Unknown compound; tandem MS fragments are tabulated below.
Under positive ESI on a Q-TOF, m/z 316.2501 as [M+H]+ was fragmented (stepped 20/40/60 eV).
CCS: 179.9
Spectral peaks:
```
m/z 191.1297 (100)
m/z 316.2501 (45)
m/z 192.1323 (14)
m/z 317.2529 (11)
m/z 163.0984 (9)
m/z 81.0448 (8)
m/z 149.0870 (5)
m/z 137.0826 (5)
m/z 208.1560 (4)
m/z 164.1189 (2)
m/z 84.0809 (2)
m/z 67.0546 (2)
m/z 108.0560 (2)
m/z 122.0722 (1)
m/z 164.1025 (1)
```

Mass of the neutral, [M+H]+ basis: 316.2501 - 1.0073 = 315.2428 Da
Q: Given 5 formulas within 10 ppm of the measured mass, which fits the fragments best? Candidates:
C18H29N5 +1.7 ppm, 80%
C15H30FN5O -2.0 ppm, 7%
C17H34ClN3 -4.1 ppm, 2%
C15H33N5S -9.0 ppm, 7%
Selected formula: C18H29N5 (error +1.7 ppm, RDBE 7).
Annotated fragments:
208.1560 C10H18N5+, loss of C8H12
191.1297 C10H15N4+, loss of C8H15N
163.0984 C8H11N4+, loss of C10H19N
137.0826 C6H9N4+, loss of C12H21N
81.0448 C4H5N2+, loss of C14H25N3
Fragment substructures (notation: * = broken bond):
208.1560 *NCC1CCCN1c1cc(NC)ncn1
191.1297 *CC1CCCN1c1cc(NC)ncn1
137.0826 *CN(*)c1cc(NC)ncn1
81.0448 *c1cc(*)ncn1
The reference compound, CNc1cc(N2CCCC2CNC2CCC23CCCC3)ncn1, has the formula C18H29N5.
The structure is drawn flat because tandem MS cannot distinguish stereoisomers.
